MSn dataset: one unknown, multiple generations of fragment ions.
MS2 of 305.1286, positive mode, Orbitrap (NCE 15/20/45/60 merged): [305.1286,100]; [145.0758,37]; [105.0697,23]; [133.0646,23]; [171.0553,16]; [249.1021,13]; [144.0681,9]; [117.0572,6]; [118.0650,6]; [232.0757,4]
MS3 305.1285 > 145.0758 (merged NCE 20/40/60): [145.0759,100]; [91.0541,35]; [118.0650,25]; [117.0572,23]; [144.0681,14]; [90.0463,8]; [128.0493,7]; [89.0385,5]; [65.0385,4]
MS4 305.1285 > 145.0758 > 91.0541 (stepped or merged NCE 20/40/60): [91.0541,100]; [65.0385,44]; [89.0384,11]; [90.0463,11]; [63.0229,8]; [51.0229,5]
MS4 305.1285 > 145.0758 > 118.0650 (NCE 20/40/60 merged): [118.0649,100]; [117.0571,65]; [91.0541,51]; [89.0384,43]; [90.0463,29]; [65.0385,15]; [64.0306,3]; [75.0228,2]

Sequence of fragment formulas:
C19H17N2O2+ -(C10H8O2)-> C9H9N2+ -(C2H2N2)-> C7H7+
C19H17N2O2+ -(C10H8O2)-> C9H9N2+ -(CHN)-> C8H8N+
Q: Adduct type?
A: [M+H]+
Q: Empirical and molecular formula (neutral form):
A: C19H16N2O2
Q: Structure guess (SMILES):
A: O=C(Nc1cnc2ccccc2c1)C1CCOc2ccccc21
